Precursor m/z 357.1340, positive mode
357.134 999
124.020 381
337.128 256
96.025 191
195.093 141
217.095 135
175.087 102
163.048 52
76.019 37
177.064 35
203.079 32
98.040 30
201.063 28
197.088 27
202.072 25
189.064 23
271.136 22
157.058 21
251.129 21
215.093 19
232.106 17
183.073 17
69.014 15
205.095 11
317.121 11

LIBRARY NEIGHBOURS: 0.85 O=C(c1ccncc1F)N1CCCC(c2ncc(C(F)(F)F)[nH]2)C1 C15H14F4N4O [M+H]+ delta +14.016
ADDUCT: [M+H]+
FORMULA: C16H16F4N4O
PRECURSOR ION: C16H17F4N4O+
FRAGMENTS: 337.128 C16H16F3N4O+, 124.020 C6H3FNO+, 96.025 C5H3FN+
GROUPS: amide, pyridine, piperidine, imidazole, trifluoromethyl, aryl fluoride
NAME: 3-fluoro-4-{3-[1-methyl-4-(trifluoromethyl)-1H-imidazol-2-yl]piperidine-1-carbonyl}pyridine
SMILES: Cn1cc(C(F)(F)F)nc1C1CCCN(C(=O)c2ccncc2F)C1
INSTRUMENT: Bruker timsTOF Pro 2
COLLISION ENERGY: 20/40/60 eV combined
CCS: 174.3
